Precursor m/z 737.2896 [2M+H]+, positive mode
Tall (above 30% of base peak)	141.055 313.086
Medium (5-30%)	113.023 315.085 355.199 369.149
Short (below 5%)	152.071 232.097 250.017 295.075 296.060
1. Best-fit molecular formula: C17H24N2O5S
2. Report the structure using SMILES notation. CCOC(=O)C1(C(=O)Nc2cccc(S(=O)(=O)NC(C)(C)C)c2)CC1
3. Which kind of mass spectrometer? Bruker timsTOF Pro 2
4. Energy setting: 20/40/60 eV combined
5. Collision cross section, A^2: 260.2
